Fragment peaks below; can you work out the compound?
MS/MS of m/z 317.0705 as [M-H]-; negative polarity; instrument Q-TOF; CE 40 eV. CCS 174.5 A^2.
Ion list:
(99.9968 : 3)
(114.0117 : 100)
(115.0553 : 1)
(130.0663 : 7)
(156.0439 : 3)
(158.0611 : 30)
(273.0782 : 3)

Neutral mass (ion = [M-H]-): 317.0705 + 1.0073 = 318.0778 Da.
Got 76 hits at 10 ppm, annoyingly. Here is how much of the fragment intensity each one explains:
C11H12F2N4O5 +0.6 ppm, 100%
C12H16FN2O5P -1.0 ppm, 100%
C16H15ClN2O3 +2.1 ppm, 100%
C15H15N2O4P +2.6 ppm, 100%
C14H11FN4O4 +4.2 ppm, 100%
Equal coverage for C16H15ClN2O3 and C11H12F2N4O5 in the MS/MS; the formula we report is C16H15ClN2O3 (+2.1 ppm, RDBE 10).
MS2 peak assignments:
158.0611 C10H8NO-, loss of C6H6ClNO2
130.0663 C9H8N-, loss of C7H6ClNO3
114.0117 C5H5ClN-, loss of C11H9NO3
Fragmentation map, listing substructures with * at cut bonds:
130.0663 *C1Cc2ccccc2CN1*
114.0117 *c1cc(Cl)cn1C
Result: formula C16H15ClN2O3, SMILES Cn1cc(Cl)cc1C(=O)N1Cc2ccccc2CC1C(=O)O
